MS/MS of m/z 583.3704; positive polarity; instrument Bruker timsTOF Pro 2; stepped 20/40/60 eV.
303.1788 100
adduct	[2M+Na]+
formula	C14H24N4O2
